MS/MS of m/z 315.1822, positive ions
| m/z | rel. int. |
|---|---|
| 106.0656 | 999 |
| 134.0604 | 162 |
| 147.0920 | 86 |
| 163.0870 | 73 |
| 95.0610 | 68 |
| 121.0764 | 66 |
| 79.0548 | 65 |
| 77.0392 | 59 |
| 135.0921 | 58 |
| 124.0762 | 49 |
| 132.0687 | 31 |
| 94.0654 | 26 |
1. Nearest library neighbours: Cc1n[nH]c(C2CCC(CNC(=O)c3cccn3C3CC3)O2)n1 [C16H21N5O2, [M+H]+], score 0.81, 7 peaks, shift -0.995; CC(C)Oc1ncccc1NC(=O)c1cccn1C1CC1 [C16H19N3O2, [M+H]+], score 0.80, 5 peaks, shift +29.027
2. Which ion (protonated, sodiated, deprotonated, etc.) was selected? [M+H]+
3. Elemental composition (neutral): C17H22N4O2
4. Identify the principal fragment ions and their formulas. 163.0870 C9H11N2O+, 147.0920 C9H11N2+, 135.0921 C8H11N2+, 134.0604 C8H8NO+, 121.0764 C7H9N2+, 106.0656 C7H8N+, 95.0610 C5H7N2+, 77.0392 C6H5+
5. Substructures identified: amide; alcohol; pyridine; pyrrolidine; pyrazole
6. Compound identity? [(3S,4R)-1-(4-ethylpyridine-2-carbonyl)-4-(1-methyl-1H-pyrazol-4-yl)pyrrolidin-3-yl]methanol
7. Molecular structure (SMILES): CCc1ccnc(C(=O)N2CC(CO)C(c3cnn(C)c3)C2)c1
8. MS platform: Bruker timsTOF Pro 2
9. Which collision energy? 40 eV
10. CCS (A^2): 181.8
